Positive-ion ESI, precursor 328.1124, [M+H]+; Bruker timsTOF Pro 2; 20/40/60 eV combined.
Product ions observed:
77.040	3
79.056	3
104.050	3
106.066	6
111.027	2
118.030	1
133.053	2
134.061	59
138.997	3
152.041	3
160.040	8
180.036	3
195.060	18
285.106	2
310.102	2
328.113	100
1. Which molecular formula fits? C17H17N3O2S
2. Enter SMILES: Cc1ccc2oc(C(=O)Nc3nc4c(s3)CCC4(C)C)cc2n1
